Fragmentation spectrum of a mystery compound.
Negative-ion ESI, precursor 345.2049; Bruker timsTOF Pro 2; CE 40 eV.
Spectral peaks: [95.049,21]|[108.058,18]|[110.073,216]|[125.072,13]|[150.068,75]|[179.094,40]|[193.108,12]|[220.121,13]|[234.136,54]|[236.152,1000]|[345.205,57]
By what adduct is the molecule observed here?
[M-H]-
Lost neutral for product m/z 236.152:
C6H7NO
Deduce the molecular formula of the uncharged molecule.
C17H26N6O2
Resolved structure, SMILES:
Cc1cc(NC(=O)CN2CCN(Cc3c(C)noc3C)CC2)n(C)n1
Identify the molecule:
2-{4-[(3,5-dimethyl-1,2-oxazol-4-yl)methyl]piperazin-1-yl}-N-(1,3-dimethyl-1H-pyrazol-5-yl)acetamide
